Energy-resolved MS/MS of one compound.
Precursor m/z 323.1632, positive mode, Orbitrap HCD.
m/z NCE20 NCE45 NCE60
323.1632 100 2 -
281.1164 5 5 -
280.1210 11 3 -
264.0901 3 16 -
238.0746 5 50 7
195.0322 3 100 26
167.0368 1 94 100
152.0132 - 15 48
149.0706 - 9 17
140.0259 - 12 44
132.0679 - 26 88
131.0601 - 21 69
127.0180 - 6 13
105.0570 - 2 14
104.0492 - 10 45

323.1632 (C16H24ClN4O+) rules the low-energy spectrum, and 167.0368 (C8H8ClN2+) rules the high-energy one.
Selected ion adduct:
[M+H]+
Assign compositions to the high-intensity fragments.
280.1210 C14H19ClN3O+; 264.0901 C13H15ClN3O+; 238.0746 C11H13ClN3O+; 195.0322 C9H8ClN2O+; 167.0368 C8H8ClN2+; 132.0679 C8H8N2+; 131.0601 C8H7N2+
Anyone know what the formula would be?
C16H23ClN4O
Deduced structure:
CC(C)N1CCN(C(=O)c2cc(NC3CC3)ncc2Cl)CC1
